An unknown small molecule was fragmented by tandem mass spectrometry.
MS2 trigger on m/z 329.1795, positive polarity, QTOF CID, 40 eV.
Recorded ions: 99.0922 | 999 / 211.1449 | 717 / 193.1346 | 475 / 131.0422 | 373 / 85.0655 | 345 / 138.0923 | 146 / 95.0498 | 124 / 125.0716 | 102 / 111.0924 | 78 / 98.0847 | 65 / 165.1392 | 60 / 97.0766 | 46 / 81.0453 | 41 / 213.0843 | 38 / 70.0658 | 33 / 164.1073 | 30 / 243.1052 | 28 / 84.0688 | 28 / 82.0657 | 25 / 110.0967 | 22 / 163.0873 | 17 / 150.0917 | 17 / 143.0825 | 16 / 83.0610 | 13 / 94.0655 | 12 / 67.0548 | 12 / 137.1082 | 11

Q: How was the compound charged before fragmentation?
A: [M+H]+
Q: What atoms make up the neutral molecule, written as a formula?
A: C15H22F2N4O2
Q: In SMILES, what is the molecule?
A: C(F)(F)n1ccnc1CN1CCN(C(=O)C(C)(O)C2CC2)CC1
